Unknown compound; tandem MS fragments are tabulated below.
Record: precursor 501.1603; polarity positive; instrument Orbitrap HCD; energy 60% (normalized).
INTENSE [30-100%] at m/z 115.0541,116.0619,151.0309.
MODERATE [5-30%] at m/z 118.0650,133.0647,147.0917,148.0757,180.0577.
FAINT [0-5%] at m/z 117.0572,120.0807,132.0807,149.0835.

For [M+H]+ the neutral molecule weighs 501.1603 - 1.0073 = 500.1530.
Filtering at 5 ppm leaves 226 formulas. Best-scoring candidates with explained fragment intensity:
C18H24F4N4O8 0.0 ppm, 100%
C22H19F3N8O3 -0.4 ppm, 100%
C21H30Cl2N6O2S +0.4 ppm, 100%
C27H22ClFN6O +0.5 ppm, 100%
C26H29ClN2O4S -1.3 ppm, 100%
On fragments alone C26H29ClN2O4S and C18H24F4N4O8 are a draw. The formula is C26H29ClN2O4S (-1.3 ppm, RDBE 13).
The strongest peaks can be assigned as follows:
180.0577 C10H11ClN+, loss of C16H19NO4S
151.0309 C9H8Cl+, loss of C17H22N2O4S
148.0757 C9H10NO+, loss of C17H20ClNO3S
133.0647 C9H9O+, loss of C17H21ClN2O3S
118.0650 C8H8N+, loss of C18H22ClNO4S
116.0619 C9H8+, loss of C17H22ClN2O4S
115.0541 C9H7+, loss of C17H23ClN2O4S
Q: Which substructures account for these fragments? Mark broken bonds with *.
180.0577 *N(C)CC=Cc1ccc(Cl)cc1
151.0309 *CC=Cc1ccc(Cl)cc1
148.0757 *Cc1ccccc1N(*)CCO
118.0650 *c1ccccc1CN(*)C
Identified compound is kn-93; C26H29ClN2O4S; COc1ccc(S(=O)(=O)N(CCO)c2ccccc2CN(C)CC=Cc2ccc(Cl)cc2)cc1
Any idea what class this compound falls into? Sulfanilides
